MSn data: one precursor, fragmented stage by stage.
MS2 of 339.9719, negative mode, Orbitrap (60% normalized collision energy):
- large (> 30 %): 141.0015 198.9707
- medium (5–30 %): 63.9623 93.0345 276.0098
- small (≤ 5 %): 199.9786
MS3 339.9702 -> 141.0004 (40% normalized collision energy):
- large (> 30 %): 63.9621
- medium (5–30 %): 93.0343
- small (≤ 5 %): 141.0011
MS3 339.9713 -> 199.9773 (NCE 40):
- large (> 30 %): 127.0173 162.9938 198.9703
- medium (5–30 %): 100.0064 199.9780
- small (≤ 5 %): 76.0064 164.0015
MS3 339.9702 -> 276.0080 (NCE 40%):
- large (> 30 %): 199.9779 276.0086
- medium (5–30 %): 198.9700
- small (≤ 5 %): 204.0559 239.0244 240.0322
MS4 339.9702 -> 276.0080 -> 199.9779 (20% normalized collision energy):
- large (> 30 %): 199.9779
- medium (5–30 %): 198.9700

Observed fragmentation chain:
C13H8Cl2N3O2S- -(C6H4O2S)-> C7H4Cl2N3-
What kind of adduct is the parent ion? [M-H]-
Neutral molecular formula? C13H9Cl2N3O2S
Annotated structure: c1ccccc1S(=O)(=O)Nc1nc2cc(Cl)c(Cl)cc2[nH]1
